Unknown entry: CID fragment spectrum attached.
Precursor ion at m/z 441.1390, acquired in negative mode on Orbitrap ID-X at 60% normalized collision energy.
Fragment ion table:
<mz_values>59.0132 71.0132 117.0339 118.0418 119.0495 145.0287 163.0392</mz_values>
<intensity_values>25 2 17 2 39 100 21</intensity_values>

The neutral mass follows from [M-H]- as 441.1390 + 1.0073 = 442.1463 Da.
Exam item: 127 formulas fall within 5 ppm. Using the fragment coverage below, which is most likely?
C17H18N10O5 +0.3 ppm, 100%
C21H27FO7S +0.3 ppm, 100%
C20H26O11 -2.8 ppm, 100%
Tie-break: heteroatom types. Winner C20H26O11 (-2.8 ppm, RDBE 8); runner-up C17H18N10O5 needs more element kinds.
Fragment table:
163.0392 C9H7O3-, loss of C11H18O8; coumarate
145.0287 C9H5O2-, loss of C11H20O9
119.0495 C8H7O-, loss of C12H18O10
117.0339 C8H5O-, loss of C12H20O10
59.0132 C2H3O2-, loss of C18H22O9; acetate or sugar cross-ring ion
NPClassifier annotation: Shikimates and Phenylpropanoids / Phenylpropanoids (C6-C3) / Cinnamic acids and derivatives
Best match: Regaloside I (C20H26O11), SMILES C(O)C1OC(OCC(COC(C)=O)OC(=O)C=Cc2ccc(O)cc2)C(O)C(O)C1O
